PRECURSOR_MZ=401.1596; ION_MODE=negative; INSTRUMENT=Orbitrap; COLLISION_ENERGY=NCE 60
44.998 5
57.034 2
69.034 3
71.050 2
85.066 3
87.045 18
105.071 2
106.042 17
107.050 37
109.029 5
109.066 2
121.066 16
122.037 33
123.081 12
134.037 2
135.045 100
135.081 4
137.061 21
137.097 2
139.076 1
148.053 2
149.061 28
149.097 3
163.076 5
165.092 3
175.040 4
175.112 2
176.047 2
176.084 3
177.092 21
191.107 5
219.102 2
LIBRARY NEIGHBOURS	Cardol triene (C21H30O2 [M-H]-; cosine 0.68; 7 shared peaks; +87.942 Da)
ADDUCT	[M-H]-
NEUTRAL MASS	402.1679
CANDIDATE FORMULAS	C16H33ClFN2O2PS (-1.0 ppm), C18H30F4OS2 (-1.4 ppm), C22H26O7 (-2.4 ppm), C18H34Cl2FO2P (+2.8 ppm), C26H26O2S (+3.8 ppm); 67 CHNOPSFCl formulas within 5 ppm
FORMULA	C22H26O7
CLASS	Organoheterocyclic compounds / Azaphilones
SMILES	CCCC1=CC2=C(CO1)C(=O)C(C)(OC(=O)c1c(C)cc(OC)cc1O)C(O)C2
